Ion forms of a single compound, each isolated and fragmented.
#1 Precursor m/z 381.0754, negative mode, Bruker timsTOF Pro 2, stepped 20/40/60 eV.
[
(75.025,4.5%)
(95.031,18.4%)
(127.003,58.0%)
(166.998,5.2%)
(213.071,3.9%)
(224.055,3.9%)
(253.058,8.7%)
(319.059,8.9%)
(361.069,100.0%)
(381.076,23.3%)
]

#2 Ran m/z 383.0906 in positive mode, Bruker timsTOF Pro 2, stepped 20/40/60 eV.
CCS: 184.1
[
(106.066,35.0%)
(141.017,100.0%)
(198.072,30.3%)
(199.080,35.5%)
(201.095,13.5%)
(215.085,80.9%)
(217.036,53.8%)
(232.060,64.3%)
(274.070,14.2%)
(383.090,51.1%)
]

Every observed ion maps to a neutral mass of 382.0827 from 381.0754 as [M-H]-; 382.0833 from 383.0906 as [M+H]+.
Q: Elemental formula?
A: C17H19FN2O3S2
Q: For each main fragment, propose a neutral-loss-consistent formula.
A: from the [M-H]- precursor, 361.069 C17H17N2O3S2-, 166.998 C8H4FOS-, 127.003 C6H4FS-, 95.031 C6H4F-
Q: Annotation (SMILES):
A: Cc1ccc(NC(=O)CSc2ccccc2F)cc1S(=O)(=O)N(C)C
